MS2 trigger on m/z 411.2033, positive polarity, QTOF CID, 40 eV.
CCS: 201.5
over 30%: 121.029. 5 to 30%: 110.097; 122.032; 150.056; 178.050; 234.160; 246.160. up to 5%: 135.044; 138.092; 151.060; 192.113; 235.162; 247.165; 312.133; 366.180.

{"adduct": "[M+H]+", "precursor_ion": "C22H27N4O4+", "formula": "C22H26N4O4", "rdbe": "12", "groups": "amide; benzene ring; pyrrolidine", "smiles": "NC(=O)COc1ccccc1C(=O)N1CC2CCCC2(c2nc(CC3CC3)no2)C1"}
